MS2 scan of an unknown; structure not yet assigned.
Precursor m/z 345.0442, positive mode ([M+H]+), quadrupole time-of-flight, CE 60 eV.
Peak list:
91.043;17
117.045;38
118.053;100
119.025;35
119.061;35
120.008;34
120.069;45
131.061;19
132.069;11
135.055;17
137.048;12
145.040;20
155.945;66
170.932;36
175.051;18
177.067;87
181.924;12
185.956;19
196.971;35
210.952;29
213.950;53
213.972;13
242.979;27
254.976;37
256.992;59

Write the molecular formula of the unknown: C13H17BrN2O4
Structural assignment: COCC1CN(c2nccc(C(=O)OC)c2Br)CCO1
